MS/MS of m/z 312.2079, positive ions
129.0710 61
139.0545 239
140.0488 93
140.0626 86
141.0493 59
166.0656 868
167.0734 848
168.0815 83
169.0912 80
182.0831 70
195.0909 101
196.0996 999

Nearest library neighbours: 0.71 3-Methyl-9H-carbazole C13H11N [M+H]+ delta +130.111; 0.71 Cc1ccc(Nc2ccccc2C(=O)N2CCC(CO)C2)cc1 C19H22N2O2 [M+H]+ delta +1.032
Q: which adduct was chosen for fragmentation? [M+H]+
Which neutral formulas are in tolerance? C19H25N3O (+2.8 ppm), C9H23F2N9O (+4.1 ppm), C11H29N5O3S (+4.9 ppm), C14H25F4N3 (+7.0 ppm), C13H30ClN3O3 (+9.8 ppm); 15 CHNOPSFCl formulas within 10 ppm
Molecular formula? C19H25N3O
Write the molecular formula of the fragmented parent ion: C19H26N3O+
Give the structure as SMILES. CN(C)Cc1cccc(-c2ccc(NCC3CCCO3)nc2)c1
Instrument: Bruker timsTOF Pro 2
CE: 60 eV
Collision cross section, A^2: 256.3
